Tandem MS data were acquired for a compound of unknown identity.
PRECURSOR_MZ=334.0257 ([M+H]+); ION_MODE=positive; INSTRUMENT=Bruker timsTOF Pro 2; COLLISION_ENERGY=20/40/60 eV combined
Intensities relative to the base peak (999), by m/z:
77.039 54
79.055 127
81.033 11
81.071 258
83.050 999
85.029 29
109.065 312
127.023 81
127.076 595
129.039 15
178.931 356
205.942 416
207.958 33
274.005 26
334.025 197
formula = C13H14BrF2NO2
smiles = O=C(CCC1CCOC1)Nc1cc(Br)c(F)cc1F
name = N-(5-bromo-2,4-difluorophenyl)-3-(oxolan-3-yl)propanamide
